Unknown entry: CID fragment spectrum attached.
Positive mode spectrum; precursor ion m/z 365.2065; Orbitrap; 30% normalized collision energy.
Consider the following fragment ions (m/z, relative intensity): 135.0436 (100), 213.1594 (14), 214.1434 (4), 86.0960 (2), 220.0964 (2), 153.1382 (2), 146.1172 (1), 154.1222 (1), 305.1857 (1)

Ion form [M+H]+; neutral M computed as 365.2065 - 1.0073 = 364.1992.
Against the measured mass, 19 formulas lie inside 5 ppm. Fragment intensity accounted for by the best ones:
C14H29ClN6O3 +0.7 ppm, 20%
C17H30F2N2O2S -1.0 ppm, 21%
C19H28N2O5 -1.6 ppm, 100%
Best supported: C19H28N2O5, mass error -1.6 ppm, RDBE 7.
Formulas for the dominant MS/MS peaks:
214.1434 C11H20NO3+, loss of C8H9NO2
213.1594 C11H21N2O2+, loss of C8H8O3
135.0436 C8H7O2+, loss of C11H22N2O3; methylenedioxybenzyl or methoxybenzoyl
Match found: C19H28N2O5 / COC(=O)C(CC(C)C)NC(=O)CCCNC(=O)c1ccc(OC)cc1
Stereo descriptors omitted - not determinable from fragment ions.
